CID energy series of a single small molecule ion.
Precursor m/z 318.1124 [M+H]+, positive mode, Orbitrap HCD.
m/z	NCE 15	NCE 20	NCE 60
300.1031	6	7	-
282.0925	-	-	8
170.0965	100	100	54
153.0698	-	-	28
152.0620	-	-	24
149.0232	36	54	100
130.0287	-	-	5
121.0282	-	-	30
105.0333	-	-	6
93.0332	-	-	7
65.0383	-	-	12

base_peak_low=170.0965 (C12H12N+); base_peak_high=149.0232 (C8H5O3+)
Peak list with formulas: 170.0965 C12H12N+, 153.0698 C12H9+, 152.0620 C12H8+, 149.0232 C8H5O3+, 121.0282 C7H5O2+
Which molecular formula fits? C20H15NO3
Molecule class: Benzene and substituted derivatives / Anilides
Structure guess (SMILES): O=C(O)c1ccccc1C(=O)Nc1ccc(-c2ccccc2)cc1
What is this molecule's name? Kartogenin
